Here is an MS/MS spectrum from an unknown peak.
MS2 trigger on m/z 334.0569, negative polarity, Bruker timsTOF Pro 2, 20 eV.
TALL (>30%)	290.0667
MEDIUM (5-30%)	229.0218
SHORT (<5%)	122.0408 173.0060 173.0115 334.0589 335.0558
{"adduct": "[M-H]-", "neutral_mass": "335.0639", "precursor_ion": "C13H14F2NO5S-", "fragments": "290.0667 C12H14F2NO3S-, 229.0218 C9H8FNO3S-", "neutral_losses": "CO2 (carbon dioxide) to 290.0667", "formula": "C13H15F2NO5S", "rdbe": "6", "groups": "carboxylic acid, sulfonamide, benzene ring, morpholine, aryl fluoride", "smiles": "c1(S(=O)(=O)N2CCOCC2CC(=O)O)cc(C)c(F)cc1F"}
